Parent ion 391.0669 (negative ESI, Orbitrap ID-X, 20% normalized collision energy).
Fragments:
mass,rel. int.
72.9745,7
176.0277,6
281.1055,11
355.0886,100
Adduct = [M+Cl]-
Formula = C14H20N4O3S2
Smiles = Cc1sc2nc(SCC(=O)NCCOCCO)nc(N)c2c1C
